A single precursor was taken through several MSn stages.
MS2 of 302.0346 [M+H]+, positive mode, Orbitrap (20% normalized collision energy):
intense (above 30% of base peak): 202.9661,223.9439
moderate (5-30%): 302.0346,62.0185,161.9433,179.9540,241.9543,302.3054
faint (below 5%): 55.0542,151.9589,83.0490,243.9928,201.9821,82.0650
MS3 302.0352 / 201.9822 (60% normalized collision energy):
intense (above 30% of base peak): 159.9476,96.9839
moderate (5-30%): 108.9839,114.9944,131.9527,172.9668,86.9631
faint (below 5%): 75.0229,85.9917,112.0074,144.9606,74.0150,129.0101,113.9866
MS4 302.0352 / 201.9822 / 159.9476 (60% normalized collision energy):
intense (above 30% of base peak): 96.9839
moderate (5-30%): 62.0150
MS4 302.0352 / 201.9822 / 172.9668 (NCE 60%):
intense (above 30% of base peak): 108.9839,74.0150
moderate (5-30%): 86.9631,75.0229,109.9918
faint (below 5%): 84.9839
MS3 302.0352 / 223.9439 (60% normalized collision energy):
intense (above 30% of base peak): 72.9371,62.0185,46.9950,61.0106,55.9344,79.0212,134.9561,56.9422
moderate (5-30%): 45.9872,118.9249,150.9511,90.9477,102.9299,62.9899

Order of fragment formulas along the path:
C13H14Cl2NO3+, minus C5H8O2 gives C8H6Cl2NO+, minus C2H4N gives C6H2Cl2O+
C13H14Cl2NO3+, minus C3H12NO gives C10H2Cl2O2+
{"formula": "C13H13Cl2NO3", "smiles": "c1(Cl)cc(OC)c(C(=O)N2C3COCC2C3)cc1Cl"}
